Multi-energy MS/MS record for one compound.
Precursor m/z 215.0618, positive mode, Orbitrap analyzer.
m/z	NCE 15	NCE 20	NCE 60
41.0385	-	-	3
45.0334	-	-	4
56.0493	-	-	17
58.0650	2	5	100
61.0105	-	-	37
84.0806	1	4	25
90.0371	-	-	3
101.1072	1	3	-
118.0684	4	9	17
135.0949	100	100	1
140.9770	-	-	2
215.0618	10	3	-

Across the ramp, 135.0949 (C5H15N2S+) is the base peak at the low end and 58.0650 (C3H8N+) at the high end.
- What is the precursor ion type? [M+H]+
- What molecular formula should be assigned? C5H15N2O3PS
- Which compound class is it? Organophosphorus compounds / Organothiophosphorus compounds
- Structure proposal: NCCCNCCSP(=O)(O)O
- So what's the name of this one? amifostine
